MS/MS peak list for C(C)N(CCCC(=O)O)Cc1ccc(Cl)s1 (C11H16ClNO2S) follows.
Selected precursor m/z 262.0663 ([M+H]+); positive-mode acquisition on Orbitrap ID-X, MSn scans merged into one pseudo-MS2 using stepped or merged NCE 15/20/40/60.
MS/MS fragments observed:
ABUNDANT (over 30%):
130.9715 [C5H4ClS+]
LESS ABUNDANT (5 to 30%):
262.0665 [C11H17ClNO2S+] 114.0912 [C6H12NO+] 86.9995 78.9403 51.0229 [C4H3+] 44.9794
LOW ABUNDANCE (up to 5%):
150.0680 130.0862 [C6H12NO2+] 96.0027 [C5H4S+] 94.9949 [C5H3S+] 68.9793
